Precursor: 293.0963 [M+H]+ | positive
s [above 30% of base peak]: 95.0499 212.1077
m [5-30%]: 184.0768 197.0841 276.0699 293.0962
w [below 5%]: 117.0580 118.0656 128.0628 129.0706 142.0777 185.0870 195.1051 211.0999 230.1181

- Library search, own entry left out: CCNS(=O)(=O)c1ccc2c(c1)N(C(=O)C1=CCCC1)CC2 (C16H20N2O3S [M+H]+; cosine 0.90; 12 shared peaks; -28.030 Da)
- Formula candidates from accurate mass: C9H19F2O6P (+1.0 ppm), C14H16N2O3S (+2.9 ppm), C15H17O4P (+8.8 ppm); 47 CHNOPSFCl formulas within 10 ppm
- Molecular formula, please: C14H16N2O3S
- Write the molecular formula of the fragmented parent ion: C14H17N2O3S+
- Determine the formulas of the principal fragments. 276.0699 C14H14NO3S+, 212.1077 C14H14NO+, 197.0841 C13H11NO+, 195.1051 C14H13N+, 184.0768 C12H10NO+, 95.0499 C6H7O+
- Detected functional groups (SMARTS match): amide, sulfonamide, benzene ring
- Identify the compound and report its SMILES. C(=O)(C1=CCCC1)N1CCc2ccc(S(N)(=O)=O)cc21
- MS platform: Bruker timsTOF Pro 2
- Energy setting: 20/40/60 eV combined
- Collision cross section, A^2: 170.1
